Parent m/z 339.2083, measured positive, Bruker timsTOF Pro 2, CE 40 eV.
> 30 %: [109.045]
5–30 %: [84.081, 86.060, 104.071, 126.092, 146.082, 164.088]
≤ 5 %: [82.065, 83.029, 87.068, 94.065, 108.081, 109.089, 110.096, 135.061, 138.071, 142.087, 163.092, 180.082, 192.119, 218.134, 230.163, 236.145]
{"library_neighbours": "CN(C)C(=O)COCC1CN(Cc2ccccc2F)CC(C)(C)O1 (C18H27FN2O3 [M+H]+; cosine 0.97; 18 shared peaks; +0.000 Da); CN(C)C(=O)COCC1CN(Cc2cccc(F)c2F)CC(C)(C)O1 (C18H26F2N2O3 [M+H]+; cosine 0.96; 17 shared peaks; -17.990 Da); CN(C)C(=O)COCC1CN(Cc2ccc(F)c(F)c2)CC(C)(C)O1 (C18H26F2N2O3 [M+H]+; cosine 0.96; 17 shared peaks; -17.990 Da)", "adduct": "[M+H]+", "candidate_formulas": "C18H27FN2O3 (+1.3 ppm), C15H28F2N2O4 (-2.0 ppm), C13H30N4O4S (+6.6 ppm), C18H27F5 (-6.7 ppm); 28 CHNOPSFCl formulas within 10 ppm", "formula": "C18H27FN2O3", "fragments": "146.082 C6H12NO3+; 109.045 C7H6F+; 104.071 C4H10NO2+", "groups": "amide; tertiary amine; benzene ring; morpholine; aryl fluoride", "smiles": "CN(C)C(=O)COCC1CN(Cc2cccc(F)c2)CC(C)(C)O1"}
